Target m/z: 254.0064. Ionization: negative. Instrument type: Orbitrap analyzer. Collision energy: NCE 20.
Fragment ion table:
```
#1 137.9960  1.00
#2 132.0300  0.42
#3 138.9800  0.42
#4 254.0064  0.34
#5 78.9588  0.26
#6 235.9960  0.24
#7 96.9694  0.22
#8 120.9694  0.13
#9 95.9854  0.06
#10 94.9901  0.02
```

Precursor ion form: [M-H]-. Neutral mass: 255.0144. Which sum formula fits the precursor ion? C6H9NO8P-. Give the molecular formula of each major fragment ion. 137.9960 C2H5NO4P-, 132.0300 C4H6NO4-, 78.9588 O3P-. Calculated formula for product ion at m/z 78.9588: O3P-. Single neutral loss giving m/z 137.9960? C4H4O4. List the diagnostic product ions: 96.9694 = dihydrogen phosphate, 78.9588 = metaphosphate. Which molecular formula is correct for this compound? C6H10NO8P. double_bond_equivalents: 3. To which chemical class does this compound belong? Carboxylic acids and derivatives / Amino acids, peptides, and analogues. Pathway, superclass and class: Amino acids and Peptides > Small peptides. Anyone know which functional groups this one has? carboxylic acid, amide. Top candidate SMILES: O=C(O)CC(NC(=O)CP(=O)(O)O)C(=O)O. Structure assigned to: Sparfosic acid.
